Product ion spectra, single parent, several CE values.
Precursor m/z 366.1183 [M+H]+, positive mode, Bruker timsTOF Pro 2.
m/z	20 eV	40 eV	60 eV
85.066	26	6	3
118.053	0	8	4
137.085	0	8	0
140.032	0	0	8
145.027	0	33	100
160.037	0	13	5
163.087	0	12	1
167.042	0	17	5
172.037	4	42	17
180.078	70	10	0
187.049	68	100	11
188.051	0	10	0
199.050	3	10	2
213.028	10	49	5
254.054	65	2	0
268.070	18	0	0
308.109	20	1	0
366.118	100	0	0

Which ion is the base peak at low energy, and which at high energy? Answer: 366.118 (C16H15F3N5O2+) and 145.027 (C7H4F3+), respectively.
FRAGMENTS: 308.109 C14H13F3N5+, 213.028 C9H4F3N2O+, 187.049 C8H6F3N2+, 145.027 C7H4F3+, 85.066 C5H9O+
FORMULA: C16H14F3N5O2
SMILES: CC1(Cn2cc(-c3nc(-c4cccc(C(F)(F)F)c4)no3)nn2)COC1
NAME: 5-{1-[(3-methyloxetan-3-yl)methyl]-1H-1,2,3-triazol-4-yl}-3-[3-(trifluoromethyl)phenyl]-1,2,4-oxadiazole
